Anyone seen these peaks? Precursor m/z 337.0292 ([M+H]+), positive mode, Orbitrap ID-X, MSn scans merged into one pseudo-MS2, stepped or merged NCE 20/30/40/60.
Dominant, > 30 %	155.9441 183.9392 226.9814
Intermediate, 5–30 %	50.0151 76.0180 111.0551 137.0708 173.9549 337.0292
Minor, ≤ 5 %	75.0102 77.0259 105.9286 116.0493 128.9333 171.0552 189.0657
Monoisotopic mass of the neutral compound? 336.0222
Provide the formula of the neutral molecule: C13H13BrN4O2
What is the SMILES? Cc1ccc(=O)n(CCNC(=O)c2cncc(Br)c2)n1
